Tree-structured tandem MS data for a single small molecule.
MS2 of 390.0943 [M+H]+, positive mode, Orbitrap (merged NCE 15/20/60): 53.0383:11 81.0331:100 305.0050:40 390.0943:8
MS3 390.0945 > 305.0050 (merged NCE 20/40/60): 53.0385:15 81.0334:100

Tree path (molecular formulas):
C18H20N3O3S2+ -(C5H11N)-> C13H9N2O3S2+
Which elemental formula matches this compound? C18H19N3O3S2
Propose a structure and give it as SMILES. O=C(CSc1nc2ccsc2c(=O)n1Cc1ccco1)NC1CCCC1
